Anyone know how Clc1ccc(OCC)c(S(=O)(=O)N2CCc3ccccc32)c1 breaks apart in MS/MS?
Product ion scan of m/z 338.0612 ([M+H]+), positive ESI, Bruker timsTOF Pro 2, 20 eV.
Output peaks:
mz=119.073, abundance=1.00 | mz=118.066, abundance=0.10 | mz=338.061, abundance=0.08 | mz=182.028, abundance=0.05 | mz=134.060, abundance=0.03
